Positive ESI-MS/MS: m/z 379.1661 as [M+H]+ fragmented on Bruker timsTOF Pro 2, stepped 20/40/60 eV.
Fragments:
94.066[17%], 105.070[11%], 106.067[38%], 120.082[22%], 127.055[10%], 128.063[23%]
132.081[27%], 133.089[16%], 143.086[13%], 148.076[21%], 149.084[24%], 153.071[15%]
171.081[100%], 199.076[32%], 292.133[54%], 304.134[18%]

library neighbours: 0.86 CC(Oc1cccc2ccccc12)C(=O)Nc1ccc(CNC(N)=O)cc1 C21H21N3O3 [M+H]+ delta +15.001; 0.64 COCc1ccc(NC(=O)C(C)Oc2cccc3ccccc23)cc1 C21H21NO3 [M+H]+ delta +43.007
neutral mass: 378.1580
candidate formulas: C22H22N2O4 (+2.3 ppm), C15H27N2O7P (+8.6 ppm), C13H29F2N2O4PS (+9.1 ppm); 101 CHNOPSFCl formulas within 10 ppm
formula: C22H22N2O4
fragments: 292.133 C19H18NO2+; 199.076 C13H11O2+; 171.081 C12H11O+; 149.084 C9H11NO+; 132.081 C9H10N+; 128.063 C10H8+; 120.082 C8H10N+; 106.067 C7H8N+
rdbe: 13
name: methyl N-({4-[2-(naphthalen-1-yloxy)propanamido]phenyl}methyl)carbamate
smiles: COC(=O)NCc1ccc(NC(=O)C(C)Oc2cccc3ccccc23)cc1
